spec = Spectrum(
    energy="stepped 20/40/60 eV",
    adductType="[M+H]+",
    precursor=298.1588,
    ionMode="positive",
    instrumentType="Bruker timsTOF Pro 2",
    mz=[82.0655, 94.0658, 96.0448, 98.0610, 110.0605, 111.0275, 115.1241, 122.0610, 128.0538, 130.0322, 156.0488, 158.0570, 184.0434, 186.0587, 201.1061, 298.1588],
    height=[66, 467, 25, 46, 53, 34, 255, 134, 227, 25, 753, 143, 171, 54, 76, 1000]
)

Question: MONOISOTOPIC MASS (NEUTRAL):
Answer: 297.1511
Question: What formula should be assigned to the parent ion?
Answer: C14H24N3O2S+
Question: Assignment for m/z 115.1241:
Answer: C6H15N2+
Question: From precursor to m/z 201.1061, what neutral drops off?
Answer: C5H7NO
Question: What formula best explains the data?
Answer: C14H23N3O2S
Question: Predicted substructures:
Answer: amide; lactam; tertiary amine; thioether; piperazine
Question: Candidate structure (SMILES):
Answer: CC1CN(C)CCN1C(=O)C1CSC2(C)CCC(=O)N12
